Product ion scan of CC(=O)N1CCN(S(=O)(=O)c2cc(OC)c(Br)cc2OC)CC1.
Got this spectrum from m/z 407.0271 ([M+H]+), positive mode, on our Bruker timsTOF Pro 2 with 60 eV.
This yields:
- HIGH, over 30%: 78.0462, 85.0760 [C4H9N2+], 108.0570 [C7H8O+], 154.9491 [C6H4Br+]
- MID, 5 to 30%: 68.0498 [C4H6N+], 77.0383 [C6H5+], 124.0515, 136.0530 [C8H8O2+], 169.9367 [C6H3BrO+]
